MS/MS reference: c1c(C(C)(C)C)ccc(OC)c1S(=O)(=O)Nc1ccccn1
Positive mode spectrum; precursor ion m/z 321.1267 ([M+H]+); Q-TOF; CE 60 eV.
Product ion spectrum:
67.0420 : 12, 77.0388 : 43 (C6H5+), 79.0546 : 31 (C6H7+), 91.0548 : 100 (C7H7+), 93.0704 : 9, 94.0530 : 14 (C5H6N2+), 103.0548 : 21, 105.0706 : 91, 115.0550 : 22, 117.0706 : 29 (C9H9+), 118.0780 : 16 (C9H10+), 121.0657 : 10, 133.0656 : 47, 184.0636 : 9
Ion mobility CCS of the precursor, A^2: 177.2
